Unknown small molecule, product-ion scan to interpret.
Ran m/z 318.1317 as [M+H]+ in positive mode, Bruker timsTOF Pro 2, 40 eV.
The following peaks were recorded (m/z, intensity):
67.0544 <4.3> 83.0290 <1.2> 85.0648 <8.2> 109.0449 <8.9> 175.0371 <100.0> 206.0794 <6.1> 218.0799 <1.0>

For [M+H]+ the neutral molecule weighs 318.1317 - 1.0073 = 317.1244.
Mass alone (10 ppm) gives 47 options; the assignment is C15H18F3NO3, error +1.7 ppm, RDBE 6.
Identify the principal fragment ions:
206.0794 C9H11F3NO+, loss of C6H8O2
175.0371 C8H6F3O+, loss of C7H13NO2
85.0648 C5H9O+, loss of C10H10F3NO2
67.0544 C5H7+, loss of C10H12F3NO3
Structural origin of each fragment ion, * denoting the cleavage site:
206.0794 *N(C)Cc1cccc(OC(F)(F)F)c1
175.0371 *Cc1cccc(OC(F)(F)F)c1
85.0648 *C1CCCOC1
These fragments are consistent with N-methyl-N-{[3-(trifluoromethoxy)phenyl]methyl}oxane-3-carboxamide, C15H18F3NO3 (CN(Cc1cccc(OC(F)(F)F)c1)C(=O)C1CCCOC1).
Why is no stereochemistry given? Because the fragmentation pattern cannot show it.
